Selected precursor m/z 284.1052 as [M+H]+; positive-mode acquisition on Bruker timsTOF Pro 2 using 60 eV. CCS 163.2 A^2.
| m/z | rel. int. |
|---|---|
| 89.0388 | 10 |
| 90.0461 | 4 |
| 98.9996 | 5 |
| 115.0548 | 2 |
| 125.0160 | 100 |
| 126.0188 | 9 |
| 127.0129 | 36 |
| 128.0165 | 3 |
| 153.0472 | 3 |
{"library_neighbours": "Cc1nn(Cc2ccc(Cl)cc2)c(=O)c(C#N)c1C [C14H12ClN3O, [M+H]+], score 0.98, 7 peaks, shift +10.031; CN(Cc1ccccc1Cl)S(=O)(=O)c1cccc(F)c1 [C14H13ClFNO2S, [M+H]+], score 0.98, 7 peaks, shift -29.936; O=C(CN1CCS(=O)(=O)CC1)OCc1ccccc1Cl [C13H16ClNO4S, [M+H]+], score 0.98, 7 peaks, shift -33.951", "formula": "C14H18ClNO3", "name": "3-[2-(3-chlorophenyl)-2-methylpropanamido]butanoic acid", "smiles": "CC(CC(=O)O)NC(=O)C(C)(C)c1cccc(Cl)c1"}
